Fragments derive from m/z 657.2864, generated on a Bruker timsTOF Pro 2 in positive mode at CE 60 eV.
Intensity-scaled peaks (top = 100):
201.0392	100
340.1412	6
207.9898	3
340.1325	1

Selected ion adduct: [2M+Na]+
Neutral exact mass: 317.1488
Formula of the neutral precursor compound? C15H19N5O3
